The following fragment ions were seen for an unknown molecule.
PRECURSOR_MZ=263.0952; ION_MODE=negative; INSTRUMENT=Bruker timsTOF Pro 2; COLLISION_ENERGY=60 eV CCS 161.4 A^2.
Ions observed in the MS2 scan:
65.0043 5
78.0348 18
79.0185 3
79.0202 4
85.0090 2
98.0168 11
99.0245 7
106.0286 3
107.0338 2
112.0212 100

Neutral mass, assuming [M-H]-: 263.0952 + 1.0073 = 264.1025 Da.
Taking C12H13FN4O2 from the 20 candidates at 10 ppm (+0.8 ppm error, RDBE 8).
Going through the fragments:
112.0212 C5H3FNO-, loss of C7H9N3O
106.0286 C6H4NO-, loss of C6H8FN3O
78.0348 C5H4N-, loss of C7H8FN3O2
Observed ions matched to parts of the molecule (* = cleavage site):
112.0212 *n1cc(F)ccc1=O
106.0286 *Cn1cc(*)ccc1=O
Top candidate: N-(1,3-dimethyl-1H-pyrazol-5-yl)-2-(5-fluoro-2-oxo-1,2-dihydropyridin-1-yl)acetamide, C12H13FN4O2, SMILES Cc1cc(NC(=O)Cn2cc(F)ccc2=O)n(C)n1
